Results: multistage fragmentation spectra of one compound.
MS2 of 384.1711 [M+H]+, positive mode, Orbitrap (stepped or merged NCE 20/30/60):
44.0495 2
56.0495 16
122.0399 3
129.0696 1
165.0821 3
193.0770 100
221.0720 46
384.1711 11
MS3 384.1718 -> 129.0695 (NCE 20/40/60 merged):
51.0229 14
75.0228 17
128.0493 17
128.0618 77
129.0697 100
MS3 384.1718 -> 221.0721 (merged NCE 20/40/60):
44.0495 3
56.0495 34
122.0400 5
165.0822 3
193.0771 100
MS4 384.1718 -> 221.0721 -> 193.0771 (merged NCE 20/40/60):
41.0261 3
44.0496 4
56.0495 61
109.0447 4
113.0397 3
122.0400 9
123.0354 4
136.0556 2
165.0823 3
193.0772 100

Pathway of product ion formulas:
C21H23FN3O3+ -(C11H14FN3O3)-> C10H9+
C21H23FN3O3+ -(C10H13NO)-> C11H10FN2O2+ -(CO)-> C10H10FN2O+
FORMULA	C21H22FN3O3
SMILES	O=C(CN1CCN(c2ccc(F)cc2)C1=O)NCC1Cc2ccccc2CO1
